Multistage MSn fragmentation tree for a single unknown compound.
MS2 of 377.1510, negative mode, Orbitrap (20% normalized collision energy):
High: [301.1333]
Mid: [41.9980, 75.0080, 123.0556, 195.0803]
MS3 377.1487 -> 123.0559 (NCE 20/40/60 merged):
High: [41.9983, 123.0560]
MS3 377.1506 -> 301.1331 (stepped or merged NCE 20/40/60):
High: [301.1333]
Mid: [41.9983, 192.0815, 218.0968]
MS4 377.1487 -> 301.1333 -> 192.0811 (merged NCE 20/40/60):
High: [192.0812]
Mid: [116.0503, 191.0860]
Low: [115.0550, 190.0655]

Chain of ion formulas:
C22H21N2O4- -(C16H14O3)-> C6H7N2O-
C22H21N2O4- -(C2H4O3)-> C20H17N2O-
adduct	[M-H]-
formula	C22H22N2O4
name	Ambrisentan
smiles	c1ccc(C(OC)(c2ccccc2)C(Oc2nc(C)cc(C)n2)C(=O)O)cc1
